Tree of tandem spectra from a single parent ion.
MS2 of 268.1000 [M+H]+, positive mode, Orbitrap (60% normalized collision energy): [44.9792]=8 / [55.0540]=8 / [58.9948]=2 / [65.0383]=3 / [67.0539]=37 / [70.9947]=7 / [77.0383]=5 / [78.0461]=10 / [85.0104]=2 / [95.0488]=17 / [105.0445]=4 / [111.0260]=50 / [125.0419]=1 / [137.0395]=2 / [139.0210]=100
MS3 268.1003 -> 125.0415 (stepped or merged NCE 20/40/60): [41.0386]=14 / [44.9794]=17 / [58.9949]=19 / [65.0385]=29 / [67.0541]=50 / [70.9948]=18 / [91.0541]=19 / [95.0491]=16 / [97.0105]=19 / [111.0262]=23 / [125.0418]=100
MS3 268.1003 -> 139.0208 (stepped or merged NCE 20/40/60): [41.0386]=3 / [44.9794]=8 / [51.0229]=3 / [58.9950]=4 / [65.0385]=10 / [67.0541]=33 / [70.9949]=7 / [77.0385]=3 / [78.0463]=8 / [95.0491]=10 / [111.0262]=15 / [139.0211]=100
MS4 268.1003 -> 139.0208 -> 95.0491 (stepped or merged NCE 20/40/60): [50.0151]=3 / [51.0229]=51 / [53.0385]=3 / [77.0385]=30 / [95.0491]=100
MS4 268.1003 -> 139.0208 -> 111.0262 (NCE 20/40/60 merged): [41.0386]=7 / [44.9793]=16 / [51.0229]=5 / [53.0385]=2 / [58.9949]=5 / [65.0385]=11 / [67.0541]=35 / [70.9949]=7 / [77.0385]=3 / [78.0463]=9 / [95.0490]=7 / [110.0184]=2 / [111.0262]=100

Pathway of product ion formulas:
C13H18NO3S+ -(C6H11NO2)-> C7H7OS+ -(CS)-> C6H7O+
C13H18NO3S+ -(C6H11NO2)-> C7H7OS+ -(CO)-> C6H7S+
1. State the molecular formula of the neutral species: C13H17NO3S
2. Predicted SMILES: Cc1cc(C(=O)N(CC(=O)O)CC2CC2)c(C)s1
